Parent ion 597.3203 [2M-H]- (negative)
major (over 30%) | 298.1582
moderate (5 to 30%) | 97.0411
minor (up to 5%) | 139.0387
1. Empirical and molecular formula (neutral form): C17H21N3O2
2. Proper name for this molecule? 5-methyl-2-oxo-N-(1-phenylcyclohexyl)-2,3-dihydro-1H-imidazole-4-carboxamide
3. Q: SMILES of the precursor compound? Cc1[nH]c(=O)[nH]c1C(=O)NC1(c2ccccc2)CCCCC1
4. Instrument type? Bruker timsTOF Pro 2
5. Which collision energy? stepped 20/40/60 eV
6. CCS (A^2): 251.4
